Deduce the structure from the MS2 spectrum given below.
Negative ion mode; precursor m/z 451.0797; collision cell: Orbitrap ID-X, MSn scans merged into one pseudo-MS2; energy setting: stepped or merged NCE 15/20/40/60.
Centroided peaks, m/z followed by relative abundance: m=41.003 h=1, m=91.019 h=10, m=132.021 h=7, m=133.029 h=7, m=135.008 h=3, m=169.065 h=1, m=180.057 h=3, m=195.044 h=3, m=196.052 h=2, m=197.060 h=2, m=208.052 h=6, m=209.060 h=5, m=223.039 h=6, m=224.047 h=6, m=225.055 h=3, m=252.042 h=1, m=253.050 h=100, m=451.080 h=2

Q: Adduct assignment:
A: [M+Cl]-
Q: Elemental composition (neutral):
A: C21H20O9
Q: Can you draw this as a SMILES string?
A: O=c1c(-c2ccc(O)cc2)coc2cc(OC3OC(CO)C(O)C(O)C3O)ccc12
Q: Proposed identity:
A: Daidzin
Q: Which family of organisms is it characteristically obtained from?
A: Fabaceae
